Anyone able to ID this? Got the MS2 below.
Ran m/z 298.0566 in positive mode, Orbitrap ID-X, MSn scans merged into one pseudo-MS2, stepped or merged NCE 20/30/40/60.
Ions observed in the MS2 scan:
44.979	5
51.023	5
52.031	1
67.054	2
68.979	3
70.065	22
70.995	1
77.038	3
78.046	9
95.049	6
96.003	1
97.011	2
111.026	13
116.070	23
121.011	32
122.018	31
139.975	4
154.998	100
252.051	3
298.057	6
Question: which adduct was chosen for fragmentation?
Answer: [M+H]+
Question: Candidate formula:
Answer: C13H15NO3S2
Question: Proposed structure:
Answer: N1(C(=O)C2SCCc3sccc32)CCCC1C(=O)O
